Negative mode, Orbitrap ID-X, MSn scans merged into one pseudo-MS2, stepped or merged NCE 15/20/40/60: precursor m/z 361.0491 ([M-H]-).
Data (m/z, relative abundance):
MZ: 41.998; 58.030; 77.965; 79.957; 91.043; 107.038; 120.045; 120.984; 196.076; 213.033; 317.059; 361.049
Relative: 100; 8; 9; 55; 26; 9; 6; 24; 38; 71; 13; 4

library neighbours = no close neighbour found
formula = C16H14N2O6S
precursor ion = C16H13N2O6S-
fragments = 213.033 C8H9N2O3S-; 79.957 O3S-; 41.998 CNO-
diagnostic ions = 41.998 = cyanate
class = Anilides
smiles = CC(=O)NS(=O)(=O)c1ccc(NC(=O)c2ccccc2C(=O)O)cc1
name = Phthalylsulfacetamide
